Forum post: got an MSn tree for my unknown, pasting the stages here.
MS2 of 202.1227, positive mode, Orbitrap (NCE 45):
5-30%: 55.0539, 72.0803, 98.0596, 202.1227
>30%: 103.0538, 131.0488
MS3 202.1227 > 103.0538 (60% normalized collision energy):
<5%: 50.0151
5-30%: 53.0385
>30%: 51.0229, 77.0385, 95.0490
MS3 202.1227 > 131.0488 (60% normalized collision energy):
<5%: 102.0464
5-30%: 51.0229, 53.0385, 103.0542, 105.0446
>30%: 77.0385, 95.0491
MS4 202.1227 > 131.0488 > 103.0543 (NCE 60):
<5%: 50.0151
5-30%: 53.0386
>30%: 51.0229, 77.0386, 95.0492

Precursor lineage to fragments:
C13H16NO+ -(C5H9NO)-> C8H7+
C13H16NO+ -(C4H9N)-> C9H7O+ -(CO)-> C8H7+
So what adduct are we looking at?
[M+H]+
What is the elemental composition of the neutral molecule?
C13H15NO
Class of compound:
Cinnamic acids and derivatives
Output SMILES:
O=C(C=Cc1ccccc1)N1CCCC1
Compound:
1-Cinnamoylpyrrolidine
